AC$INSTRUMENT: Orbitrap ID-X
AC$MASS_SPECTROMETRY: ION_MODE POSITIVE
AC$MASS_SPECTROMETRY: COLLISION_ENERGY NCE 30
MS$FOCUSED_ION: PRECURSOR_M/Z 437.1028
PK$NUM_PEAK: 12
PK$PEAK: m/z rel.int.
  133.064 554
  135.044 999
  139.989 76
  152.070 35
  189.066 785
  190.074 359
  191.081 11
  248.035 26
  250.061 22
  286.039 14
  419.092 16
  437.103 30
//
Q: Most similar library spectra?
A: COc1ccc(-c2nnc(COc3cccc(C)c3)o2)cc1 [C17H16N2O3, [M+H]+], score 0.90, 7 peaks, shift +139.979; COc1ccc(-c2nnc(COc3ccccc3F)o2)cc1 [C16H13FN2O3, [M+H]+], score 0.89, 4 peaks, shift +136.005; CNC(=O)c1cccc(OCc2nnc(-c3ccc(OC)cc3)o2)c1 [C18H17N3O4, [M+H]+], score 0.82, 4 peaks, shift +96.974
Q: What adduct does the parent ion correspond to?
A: [M+H]+
Q: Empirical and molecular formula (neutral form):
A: C22H17ClN4O4
Q: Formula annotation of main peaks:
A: 189.066 C10H9N2O2+, 152.070 C8H10NO2+, 139.989 C6H3ClNO+, 135.044 C8H7O2+
Q: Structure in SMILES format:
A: COc1ccc(-c2nnc(COc3ccc(NC(=O)c4cccnc4Cl)cc3)o2)cc1
Q: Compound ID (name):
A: 2-CHLORO-N-(4-{[5-(4-METHOXYPHENYL)-1,3,4-OXADIAZOL-2-YL]METHOXY}PHENYL)PYRIDINE-3-CARBOXAMIDE
